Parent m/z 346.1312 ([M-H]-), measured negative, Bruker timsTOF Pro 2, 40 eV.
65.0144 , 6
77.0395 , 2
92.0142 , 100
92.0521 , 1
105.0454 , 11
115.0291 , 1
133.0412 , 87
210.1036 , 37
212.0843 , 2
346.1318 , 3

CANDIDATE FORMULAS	C10H19FN9O2P (+0.4 ppm), C19H17N5O2 (+0.7 ppm), C11H21F4N5OS (-5.2 ppm); 63 CHNOPSFCl formulas within 10 ppm
FORMULA	C19H17N5O2
RDBE	14
SMILES	Cc1cc(C)n(-c2ccc(NC(=O)c3cc(-c4ccco4)[nH]n3)cc2)n1
NAME	N-[4-(3,5-dimethyl-1H-pyrazol-1-yl)phenyl]-5-(furan-2-yl)-1H-pyrazole-3-carboxamide
